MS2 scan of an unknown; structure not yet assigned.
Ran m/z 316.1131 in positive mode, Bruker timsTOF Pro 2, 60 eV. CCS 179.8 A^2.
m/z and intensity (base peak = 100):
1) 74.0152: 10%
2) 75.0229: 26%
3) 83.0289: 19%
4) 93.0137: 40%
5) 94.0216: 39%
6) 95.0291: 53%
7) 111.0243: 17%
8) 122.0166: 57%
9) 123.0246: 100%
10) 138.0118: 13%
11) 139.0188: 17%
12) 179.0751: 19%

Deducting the [M+H]+ adduct from the precursor gives 316.1131 - 1.0073 = 315.1058 Da.
Exam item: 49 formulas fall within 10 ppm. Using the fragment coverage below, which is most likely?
C21H14FNO -0.4 ppm, 100%
C13H18FN3O3S +1.7 ppm, 100%
C18H15F2NO2 -4.0 ppm, 100%
C11H15F2N7S -6.2 ppm, 100%
C15H16F3NO3 -7.6 ppm, 100%
Candidates C13H18FN3O3S and C21H14FNO explain the spectrum equally; C13H18FN3O3S is correct (+1.7 ppm, RDBE 6).
Main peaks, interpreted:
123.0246 C7H4FO+, loss of C6H15N3O2S
95.0291 C6H4F+, loss of C7H15N3O3S
94.0216 C6H3F+, loss of C7H16N3O3S
93.0137 C6H2F+, loss of C7H17N3O3S
75.0229 C6H3+, loss of C7H16FN3O3S
Rough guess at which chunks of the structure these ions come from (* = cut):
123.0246 *C(=O)c1cc(*)ccc1F
95.0291 *c1ccc(F)c(*)c1
94.0216 *c1ccc(F)c(*)c1
93.0137 *c1ccc(F)c(*)c1
Result: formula C13H18FN3O3S, SMILES CNS(=O)(=O)c1ccc(F)c(C(=O)N2CCN(C)CC2)c1
